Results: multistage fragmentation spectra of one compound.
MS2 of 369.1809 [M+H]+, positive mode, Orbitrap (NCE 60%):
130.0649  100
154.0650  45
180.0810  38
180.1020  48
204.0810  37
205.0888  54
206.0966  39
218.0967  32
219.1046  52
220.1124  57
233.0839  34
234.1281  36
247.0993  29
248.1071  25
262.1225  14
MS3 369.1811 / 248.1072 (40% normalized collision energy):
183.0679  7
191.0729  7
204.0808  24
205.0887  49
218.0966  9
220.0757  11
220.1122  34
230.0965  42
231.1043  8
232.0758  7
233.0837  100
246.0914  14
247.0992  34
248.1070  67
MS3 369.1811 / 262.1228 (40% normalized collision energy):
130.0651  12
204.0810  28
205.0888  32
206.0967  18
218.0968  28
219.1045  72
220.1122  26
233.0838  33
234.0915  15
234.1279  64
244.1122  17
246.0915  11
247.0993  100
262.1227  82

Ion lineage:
C21H25N2O4+, minus C4H11NO3 gives C17H14NO+
C21H25N2O4+, minus C3H9NO3 gives C18H16NO+
FORMULA: C21H24N2O4
SMILES: CC=C1C[N+](C)([O-])C2Cc3c([nH]c4ccccc34)C(=O)CC1C2C(=O)OC
